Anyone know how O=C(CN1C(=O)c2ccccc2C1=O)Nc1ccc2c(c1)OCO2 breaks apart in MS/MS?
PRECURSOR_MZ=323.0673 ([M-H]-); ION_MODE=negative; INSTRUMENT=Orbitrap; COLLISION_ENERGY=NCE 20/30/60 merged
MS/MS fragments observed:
BEGIN PEAKS
41.9982[37] (CNO-)
102.0344[53] (C7H4N-)
132.0451[342] (C8H6NO-)
133.0293[33] (C8H5O2-)
134.0244[87] (C7H4NO2-)
134.0608[20] (C8H8NO-)
146.0243[865] (C8H4NO2-)
159.0317[27] (C9H5NO2-)
160.0402[831] (C9H6NO2-)
164.0349[24] (C8H6NO3-)
178.0506[45] (C9H8NO3-)
323.0663[999] (C17H11N2O5-)
END PEAKS
